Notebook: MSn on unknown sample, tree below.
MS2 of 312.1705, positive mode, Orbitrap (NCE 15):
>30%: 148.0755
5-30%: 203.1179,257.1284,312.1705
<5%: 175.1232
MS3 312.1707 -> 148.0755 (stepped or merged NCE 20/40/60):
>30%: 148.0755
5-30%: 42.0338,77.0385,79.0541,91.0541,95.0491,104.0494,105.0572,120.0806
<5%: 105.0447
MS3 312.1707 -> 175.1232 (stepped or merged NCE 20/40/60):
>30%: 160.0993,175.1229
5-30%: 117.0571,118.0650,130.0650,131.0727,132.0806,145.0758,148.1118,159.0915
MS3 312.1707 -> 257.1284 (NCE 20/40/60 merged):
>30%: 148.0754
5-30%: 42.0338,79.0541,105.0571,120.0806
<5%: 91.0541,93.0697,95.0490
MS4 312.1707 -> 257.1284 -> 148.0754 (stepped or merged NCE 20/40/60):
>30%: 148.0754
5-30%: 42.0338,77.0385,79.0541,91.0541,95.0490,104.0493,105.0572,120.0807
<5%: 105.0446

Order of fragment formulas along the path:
C18H22N3O2+ -(C9H12N2O)-> C9H10NO+
C18H22N3O2+ -(C7H7NO2)-> C11H15N2+
C18H22N3O2+ -(C3H5N)-> C15H17N2O2+ -(C6H7NO)-> C9H10NO+
Which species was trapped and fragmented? [M+H]+
Best-fit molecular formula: C18H21N3O2
SMILES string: Cc1cc(OC2CN(C(=O)c3cccc(N(C)C)c3)C2)ccn1
